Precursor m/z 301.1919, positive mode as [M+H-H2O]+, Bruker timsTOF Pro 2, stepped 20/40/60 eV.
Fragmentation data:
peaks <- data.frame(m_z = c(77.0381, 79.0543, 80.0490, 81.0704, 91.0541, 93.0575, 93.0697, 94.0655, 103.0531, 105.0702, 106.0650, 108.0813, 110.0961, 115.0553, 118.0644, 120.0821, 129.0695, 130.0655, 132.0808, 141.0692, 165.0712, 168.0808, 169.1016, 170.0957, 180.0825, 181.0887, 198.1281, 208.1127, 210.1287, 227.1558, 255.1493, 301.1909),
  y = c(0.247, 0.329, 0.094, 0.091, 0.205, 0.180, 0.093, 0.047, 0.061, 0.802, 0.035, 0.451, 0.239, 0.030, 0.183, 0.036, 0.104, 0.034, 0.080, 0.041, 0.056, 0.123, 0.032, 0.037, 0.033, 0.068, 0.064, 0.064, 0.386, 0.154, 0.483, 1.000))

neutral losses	C2H6O (ethanol) to 255.1493
formula	C18H26N2O3
smiles	CCOCc1ccccc1CNC(=O)CN1CC(O)C2(CC2)C1
